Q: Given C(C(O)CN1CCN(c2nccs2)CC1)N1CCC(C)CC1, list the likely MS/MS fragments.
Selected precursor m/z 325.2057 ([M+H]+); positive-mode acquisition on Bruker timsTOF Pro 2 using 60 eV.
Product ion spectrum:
70.066 6
80.050 6
82.066 16
100.022 12
100.077 16
101.018 10
111.002 5
112.113 100
127.033 48
153.049 32
156.139 22
182.075 6
